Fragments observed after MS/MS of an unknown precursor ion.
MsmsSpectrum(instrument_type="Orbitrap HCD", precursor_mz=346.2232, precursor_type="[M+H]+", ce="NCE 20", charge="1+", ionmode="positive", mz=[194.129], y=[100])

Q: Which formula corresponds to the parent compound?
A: C18H27N5O2
Q: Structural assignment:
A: Cc1nc(CN2CCC(COc3ccc(C(C)(C)C)nn3)CC2)no1
